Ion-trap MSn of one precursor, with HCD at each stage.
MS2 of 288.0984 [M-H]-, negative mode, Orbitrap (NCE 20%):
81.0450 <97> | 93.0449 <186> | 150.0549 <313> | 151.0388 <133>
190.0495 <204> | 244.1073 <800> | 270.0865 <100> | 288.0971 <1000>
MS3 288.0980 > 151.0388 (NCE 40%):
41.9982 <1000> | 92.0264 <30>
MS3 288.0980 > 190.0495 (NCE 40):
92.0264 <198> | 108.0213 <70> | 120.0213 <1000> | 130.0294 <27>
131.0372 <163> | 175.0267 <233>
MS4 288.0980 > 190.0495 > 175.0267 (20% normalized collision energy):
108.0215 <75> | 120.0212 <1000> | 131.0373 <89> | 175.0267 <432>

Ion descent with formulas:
C14H14N3O4- -(C4H6N2O)-> C10H8NO3- -(CH3)-> C9H5NO3-
Which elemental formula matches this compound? C14H15N3O4
Enter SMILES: COc1ccc(C(=O)NC(Cc2cnc[nH]2)C(=O)O)cc1
What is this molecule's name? 3-(1H-imidazol-4-yl)-2-[(4-methoxyphenyl)formamido]propanoic acid
